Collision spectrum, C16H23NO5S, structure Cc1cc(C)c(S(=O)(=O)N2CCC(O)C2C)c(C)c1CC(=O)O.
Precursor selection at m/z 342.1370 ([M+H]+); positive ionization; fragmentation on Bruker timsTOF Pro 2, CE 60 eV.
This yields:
# abundant, over 30%
79.055,91.055 [C7H7+],105.070,115.055 [C9H7+],116.063 [C9H8+],131.087 [C10H11+]
# less abundant, 5 to 30%
107.086,119.085 [C9H11+]
Ion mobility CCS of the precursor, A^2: 171.5
